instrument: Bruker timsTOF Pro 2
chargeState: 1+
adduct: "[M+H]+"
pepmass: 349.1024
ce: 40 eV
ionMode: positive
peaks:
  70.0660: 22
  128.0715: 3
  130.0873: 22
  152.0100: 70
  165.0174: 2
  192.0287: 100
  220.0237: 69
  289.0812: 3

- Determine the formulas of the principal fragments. 220.0237 C11H7FNOS+, 192.0287 C10H7FNS+, 70.0660 C4H8N+
- Suggest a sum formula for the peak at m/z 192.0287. C10H7FNS+
- Going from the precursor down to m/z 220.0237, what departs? C6H11NO2
- Diagnostic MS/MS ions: 70.0660 = pyrrolinium (proline/pyrrolidine immonium)
- Give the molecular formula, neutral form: C17H17FN2O3S
- Index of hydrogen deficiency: 10
- Annotated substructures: ester; amide; methoxy; benzene ring; pyrrolidine; thiazole; aryl fluoride
- What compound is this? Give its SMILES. COC(=O)C1CCCN1C(=O)Cc1nc(-c2ccc(F)cc2)cs1
